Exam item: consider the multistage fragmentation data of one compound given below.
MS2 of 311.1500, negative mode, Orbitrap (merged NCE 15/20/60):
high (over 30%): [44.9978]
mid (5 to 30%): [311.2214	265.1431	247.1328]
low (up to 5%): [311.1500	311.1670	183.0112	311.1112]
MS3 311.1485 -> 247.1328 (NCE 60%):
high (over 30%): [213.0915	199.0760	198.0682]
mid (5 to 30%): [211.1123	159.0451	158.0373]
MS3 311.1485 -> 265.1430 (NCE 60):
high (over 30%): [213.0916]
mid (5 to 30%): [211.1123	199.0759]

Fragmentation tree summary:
C16H23O6- -(CH4O3)-> C15H19O3-
C16H23O6- -(CH2O2)-> C15H21O4-
1. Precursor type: [M+HCOO]-
2. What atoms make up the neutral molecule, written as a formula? C15H22O4
3. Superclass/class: Terpene lactones
4. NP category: Terpenoids / Sesquiterpenoids
5. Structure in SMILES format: CC1=C2CC3C(CCC3(C)O)C(C)(O)CC2OC1=O
6. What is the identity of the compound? Zedoalactone c
7. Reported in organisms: Curcuma zedoaria, Curcuma phaeocaulis, Curcuma aeruginosa
